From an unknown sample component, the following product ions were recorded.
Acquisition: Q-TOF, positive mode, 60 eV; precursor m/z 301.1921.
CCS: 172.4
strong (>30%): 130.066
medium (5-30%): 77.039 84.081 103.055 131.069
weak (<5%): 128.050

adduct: [M+H]+
neutral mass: 300.1838
fragments: 130.066 C9H8N+, 128.050 C9H6N+, 84.081 C5H10N+, 77.039 C6H5+
formula: C18H24N2O2
smiles: CCCOC1CCCN(C(=O)Cc2c[nH]c3ccccc23)C1
